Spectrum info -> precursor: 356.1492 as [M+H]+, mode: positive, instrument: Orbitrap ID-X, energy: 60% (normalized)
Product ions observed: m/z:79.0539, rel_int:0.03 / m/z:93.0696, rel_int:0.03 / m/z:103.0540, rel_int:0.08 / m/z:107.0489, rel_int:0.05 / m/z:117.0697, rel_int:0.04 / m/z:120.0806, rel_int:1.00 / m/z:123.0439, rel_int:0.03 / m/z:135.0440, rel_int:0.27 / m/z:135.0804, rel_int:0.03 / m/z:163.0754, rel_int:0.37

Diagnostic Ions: 120.0806 = phenylalanine immonium; 107.0489 = hydroxybenzyl
Formula: C20H21NO5
Rdbe: 11
Class: Organic acids and derivatives / Carboxylic acids and derivatives
Groups: carboxylic acid; amide; benzene ring
Smiles: O=C(Cc1ccc2c(c1)OCCCO2)NC(Cc1ccccc1)C(=O)O
